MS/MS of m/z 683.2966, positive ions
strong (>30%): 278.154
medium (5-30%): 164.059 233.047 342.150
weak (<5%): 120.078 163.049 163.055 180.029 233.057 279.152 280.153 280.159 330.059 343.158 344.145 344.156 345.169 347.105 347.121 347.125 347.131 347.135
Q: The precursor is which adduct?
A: [2M+H]+
Q: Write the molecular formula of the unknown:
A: C20H23NO2S
Q: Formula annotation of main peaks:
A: 278.154 C19H20NO+
Q: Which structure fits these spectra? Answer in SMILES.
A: c1(NC(=O)C2CCCc3ccccc32)cccc(CS(C)=O)c1C
Q: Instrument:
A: Bruker timsTOF Pro 2
Q: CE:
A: 40 eV
Q: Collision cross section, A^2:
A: 252.2
